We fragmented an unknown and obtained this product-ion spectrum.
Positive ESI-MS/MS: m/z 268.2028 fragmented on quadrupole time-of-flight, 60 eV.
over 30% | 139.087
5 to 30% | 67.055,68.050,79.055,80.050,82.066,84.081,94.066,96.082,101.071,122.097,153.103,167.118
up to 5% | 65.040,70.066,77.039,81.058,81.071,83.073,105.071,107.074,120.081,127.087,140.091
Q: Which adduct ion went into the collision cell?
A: [M+H]+
Q: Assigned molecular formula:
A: C14H25N3O2
Q: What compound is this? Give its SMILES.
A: N1(CC2(O)CCC2)CCC(N2CCCNC2=O)CC1
Q: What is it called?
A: 1-{1-[(1-hydroxycyclobutyl)methyl]piperidin-4-yl}-1,3-diazinan-2-one
